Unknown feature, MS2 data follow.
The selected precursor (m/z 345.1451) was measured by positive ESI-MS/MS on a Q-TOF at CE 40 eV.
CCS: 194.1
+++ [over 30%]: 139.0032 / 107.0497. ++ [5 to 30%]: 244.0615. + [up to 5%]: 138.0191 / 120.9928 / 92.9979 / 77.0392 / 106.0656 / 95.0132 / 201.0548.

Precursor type [M+H]+; M(neutral) = 345.1451 - 1.0073 = 344.1378 Da.
My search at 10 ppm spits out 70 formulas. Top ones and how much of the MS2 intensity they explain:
C11H20N8O3S -0.2 ppm, 100%
C15H21FN2O6 -1.6 ppm, 99%
C18H20N2O5 +1.7 ppm, 100%
C16H22F2N2O2S +2.4 ppm, 100%
Parsimony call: C18H20N2O5 (+1.7 ppm, RDBE 10) beats C11H20N8O3S, which covers the fragments equally but needs more heteroatom kinds.
Explaining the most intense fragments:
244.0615 C13H10NO4+, loss of C5H11NO
139.0032 C6H3O4+, loss of C12H18N2O
138.0191 C6H4NO3+, loss of C12H17NO2
120.9928 C6HO3+, loss of C12H20N2O2
92.9979 C5HO2+, loss of C13H20N2O3
Likely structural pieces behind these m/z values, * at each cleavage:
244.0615 *Cc1ccc(NC(=O)c2cc(C(=O)O)co2)cc1
139.0032 *C(=O)c1cc(C(=O)O)co1
138.0191 *NC(=O)c1cc(C(*)=O)co1
120.9928 *C(=O)c1coc(C(*)=O)c1
With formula C18H20N2O5, the structure that explains the spectrum is c1oc(C(=O)Nc2ccc(CN(C(C)=O)C(C)C)cc2)cc1C(=O)O.
